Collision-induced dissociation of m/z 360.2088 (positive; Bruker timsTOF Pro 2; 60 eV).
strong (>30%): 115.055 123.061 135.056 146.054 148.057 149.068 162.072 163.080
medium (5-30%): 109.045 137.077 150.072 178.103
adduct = [M+H]+
formula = C20H26FN3O2
smiles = Fc1ccc(C2CN(Cc3noc(C4CCCCC4)n3)CCO2)cc1C
